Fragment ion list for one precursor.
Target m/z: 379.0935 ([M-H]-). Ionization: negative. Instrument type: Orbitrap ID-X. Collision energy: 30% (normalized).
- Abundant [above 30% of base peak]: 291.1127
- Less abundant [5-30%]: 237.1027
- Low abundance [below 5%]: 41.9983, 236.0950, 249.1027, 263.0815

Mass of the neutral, [M-H]- basis: 379.0935 + 1.0073 = 380.1008 Da
Q: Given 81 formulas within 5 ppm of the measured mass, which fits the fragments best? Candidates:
C20H16N2O6 -0.2 ppm, 100%
C18H18F2N2O3S +0.4 ppm, 100%
C11H18FN6O6P -0.4 ppm, 100%
C12H20N4O8S +1.6 ppm, 100%
C15H17ClN6O4 +2.1 ppm, 100%
Tie-break: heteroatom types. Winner C20H16N2O6 (-0.2 ppm, RDBE 14); runner-up C12H20N4O8S needs more element kinds.
Key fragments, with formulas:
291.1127 C18H15N2O2-, loss of C2O4
249.1027 C16H13N2O-, loss of C4H2O5
237.1027 C15H13N2O-, loss of C5H2O5
236.0950 C15H12N2O-, loss of C5H3O5
41.9983 CNO-, loss of C19H15NO5; cyanate
Fragments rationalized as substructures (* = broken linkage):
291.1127 *C=CC(=O)Nc1ccc(-c2ccc(NC(=O)C=C*)cc2)cc1
Class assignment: Biphenyls and derivatives
Structure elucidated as O=C(O)C=CC(=O)Nc1ccc(-c2ccc(NC(=O)C=CC(=O)O)cc2)cc1; its formula is C20H16N2O6.
Stereoisomers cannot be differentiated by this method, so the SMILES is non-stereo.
